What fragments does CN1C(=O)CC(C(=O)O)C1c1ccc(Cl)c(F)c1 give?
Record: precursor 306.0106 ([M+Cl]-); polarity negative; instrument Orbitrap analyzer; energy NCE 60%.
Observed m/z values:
198.0125|0.10 [C9H6ClFNO-], 182.9888|0.09 [C8H3ClFNO-], 170.0611|0.05 [C11H8NO-], 169.0223|1.00 [C9H7ClF-], 133.0461|0.06 [C9H6F-], 128.9910|0.08 [C6H3ClF-], 108.9848|0.05 [C6H2Cl-], 96.0454|0.06 [C5H6NO-], 70.0295|0.05 [C3H4NO-], 41.9982|0.07 [CNO-]
